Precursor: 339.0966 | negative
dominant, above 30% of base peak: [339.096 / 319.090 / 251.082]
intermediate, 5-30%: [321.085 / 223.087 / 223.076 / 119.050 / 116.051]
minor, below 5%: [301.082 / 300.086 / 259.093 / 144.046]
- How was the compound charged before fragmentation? [M-H]-
- So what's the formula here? C16H15F3N2O3
- Composition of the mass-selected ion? C16H14F3N2O3-
- What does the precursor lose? FH (hydrogen fluoride) to 319.090
- RDBE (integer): 9
- Identify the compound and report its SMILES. O=C(NCc1ccccc1CO)c1cccc(OCC(F)(F)F)n1
- Which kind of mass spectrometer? Bruker timsTOF Pro 2
- CE: 20 eV
- Collision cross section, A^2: 184.3
